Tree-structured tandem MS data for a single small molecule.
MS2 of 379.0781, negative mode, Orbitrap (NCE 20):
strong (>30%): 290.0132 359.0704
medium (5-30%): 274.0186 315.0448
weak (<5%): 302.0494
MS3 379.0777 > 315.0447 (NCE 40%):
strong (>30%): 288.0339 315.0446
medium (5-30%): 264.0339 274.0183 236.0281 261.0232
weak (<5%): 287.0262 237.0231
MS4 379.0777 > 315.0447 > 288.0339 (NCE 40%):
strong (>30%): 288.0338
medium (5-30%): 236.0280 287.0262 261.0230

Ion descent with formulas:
C18H12FN6OS- -(C2H5FO)-> C16H7N6S- -(CHN)-> C15H6N5S-
adduct	[M-H]-
formula	C18H13FN6OS
class	Organoheterocyclic compounds > Thiophenes > Aminothiophenes
smiles	N#Cc1ccc(-c2c(-c3ncn[nH]3)sc(N3CCOCC3)c2C#N)c(F)c1
